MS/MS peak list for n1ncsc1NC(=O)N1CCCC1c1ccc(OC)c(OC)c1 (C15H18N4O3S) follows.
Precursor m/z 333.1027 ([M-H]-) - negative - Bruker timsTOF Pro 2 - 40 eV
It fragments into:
strong (>30%): 164.035 232.086 274.120
medium (5-30%): 149.011 176.071 [C10H10NO2-] 259.097
weak (<5%): 217.062 259.091
CCS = 180.7
